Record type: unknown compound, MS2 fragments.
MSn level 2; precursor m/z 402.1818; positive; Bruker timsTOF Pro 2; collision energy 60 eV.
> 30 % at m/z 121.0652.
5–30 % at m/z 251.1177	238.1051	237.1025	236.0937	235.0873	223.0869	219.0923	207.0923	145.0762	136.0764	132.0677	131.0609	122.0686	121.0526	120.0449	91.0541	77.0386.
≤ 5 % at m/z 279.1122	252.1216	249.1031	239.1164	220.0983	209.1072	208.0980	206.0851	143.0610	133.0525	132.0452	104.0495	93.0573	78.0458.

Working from [M+H]+: M = 402.1818 - 1.0073 = 401.1745 Da.
The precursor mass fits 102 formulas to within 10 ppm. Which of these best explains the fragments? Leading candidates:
C17H23N9OS -0.3 ppm, 94%
C21H24FN3O4 -1.4 ppm, 99%
C24H23N3O3 +1.5 ppm, 96%
C14H21F2N9O3 +2.4 ppm, 95%
C19H24ClN7O +3.6 ppm, 94%
Equal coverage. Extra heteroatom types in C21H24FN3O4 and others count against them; C24H23N3O3 stands (+1.5 ppm, RDBE 15).
Going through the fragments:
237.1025 C15H13N2O+, loss of C9H11NO2
136.0764 C8H10NO+, loss of C16H14N2O2
131.0609 C8H7N2+, loss of C16H17NO3
121.0652 C8H9O+, loss of C16H15N3O2; methoxybenzyl
121.0526 C7H7NO+, loss of C17H17N2O2
Matched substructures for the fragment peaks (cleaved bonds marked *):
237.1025 *n1c(Cc2ccc(OC)cc2)nc2ccccc21
136.0764 *CC(=O)Nc1ccccc1*
121.0652 *Cc1ccc(OC)cc1
121.0526 *Nc1ccccc1OC
With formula C24H23N3O3, the structure that explains the spectrum is c1(Cc2ccc(OC)cc2)nc2ccccc2n1CC(=O)Nc1ccccc1OC.
